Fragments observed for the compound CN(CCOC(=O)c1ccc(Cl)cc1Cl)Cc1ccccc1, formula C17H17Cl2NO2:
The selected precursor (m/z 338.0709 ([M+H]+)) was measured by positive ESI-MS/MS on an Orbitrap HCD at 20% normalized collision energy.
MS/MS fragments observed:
strong (over 30%)	91.0539 [C7H7+]; 148.1117 [C10H14N+]; 216.9818 [C9H7Cl2O2+]; 338.0710 [C17H18Cl2NO2+]
medium (5 to 30%)	58.0649 [C3H8N+]; 172.9556 [C7H3Cl2O+]
weak (up to 5%)	105.0696 [C8H9+]; 246.0083 [C10H10Cl2NO2+]
